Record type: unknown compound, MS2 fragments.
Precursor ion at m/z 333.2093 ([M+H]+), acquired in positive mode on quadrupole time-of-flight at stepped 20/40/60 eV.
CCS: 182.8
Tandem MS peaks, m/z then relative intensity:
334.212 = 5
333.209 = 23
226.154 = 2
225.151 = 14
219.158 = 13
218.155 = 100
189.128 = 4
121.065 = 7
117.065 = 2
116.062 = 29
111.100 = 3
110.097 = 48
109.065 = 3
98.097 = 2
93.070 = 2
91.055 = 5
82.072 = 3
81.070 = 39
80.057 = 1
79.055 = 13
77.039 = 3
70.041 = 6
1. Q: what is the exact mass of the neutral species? 332.2012
2. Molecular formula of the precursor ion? C18H26FN4O+
3. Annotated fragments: 225.151 C11H18FN4+; 218.155 C14H20NO+; 116.062 C4H7FN3+; 110.097 C7H12N+; 81.070 C6H9+
4. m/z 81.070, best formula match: C6H9+
5. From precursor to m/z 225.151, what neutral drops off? C7H8O
6. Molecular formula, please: C18H25FN4O
7. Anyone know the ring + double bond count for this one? 8
8. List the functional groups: secondary amine, benzene ring
9. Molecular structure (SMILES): Cc1cccc(OC2CCCCC2NCc2ncnn2CCF)c1
